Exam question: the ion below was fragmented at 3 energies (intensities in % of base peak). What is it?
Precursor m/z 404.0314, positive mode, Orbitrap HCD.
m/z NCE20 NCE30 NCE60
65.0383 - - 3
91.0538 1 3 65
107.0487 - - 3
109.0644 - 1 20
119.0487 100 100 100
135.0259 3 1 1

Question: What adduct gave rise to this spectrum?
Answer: [M+H]+
Question: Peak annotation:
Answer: 119.0487 C8H7O+, 109.0644 C7H9O+, 91.0538 C7H7+
Question: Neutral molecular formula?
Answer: C19H18BrNO2S
Question: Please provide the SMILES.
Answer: Cc1ccccc1C(=O)Oc1ccc(Br)cc1C(=S)N1CCCC1
